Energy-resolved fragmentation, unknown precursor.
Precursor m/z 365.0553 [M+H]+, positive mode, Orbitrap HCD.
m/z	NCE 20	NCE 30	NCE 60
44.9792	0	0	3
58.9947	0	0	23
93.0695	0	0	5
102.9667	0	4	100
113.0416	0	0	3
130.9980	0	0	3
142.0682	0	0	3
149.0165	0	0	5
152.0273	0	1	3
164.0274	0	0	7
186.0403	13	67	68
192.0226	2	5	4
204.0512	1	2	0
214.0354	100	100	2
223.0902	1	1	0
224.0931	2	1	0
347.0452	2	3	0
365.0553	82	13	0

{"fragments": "214.0354 C9H12NOS2+; 186.0403 C8H12NS2+; 58.9947 C2H3S+", "formula": "C15H16N4OS3", "smiles": "CC(C)(C)c1csc(SCC(=O)Nc2cccc3nsnc23)n1", "name": "N-(2,1,3-benzothiadiazol-4-yl)-2-[(4-tert-butyl-1,3-thiazol-2-yl)sulfanyl]acetamide"}
